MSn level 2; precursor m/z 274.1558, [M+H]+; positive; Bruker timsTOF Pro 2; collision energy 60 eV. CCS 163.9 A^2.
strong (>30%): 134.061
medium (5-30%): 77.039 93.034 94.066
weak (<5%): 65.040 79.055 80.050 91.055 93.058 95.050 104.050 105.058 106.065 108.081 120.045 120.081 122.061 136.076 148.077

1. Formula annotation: C15H19N3O2
2. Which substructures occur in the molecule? aniline nitrogen; benzene ring
3. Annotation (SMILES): O(CC)c1ccccc1N(C)Cc1noc(C2CC2)n1
4. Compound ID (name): N-[(5-cyclopropyl-1,2,4-oxadiazol-3-yl)methyl]-2-ethoxy-N-methylaniline
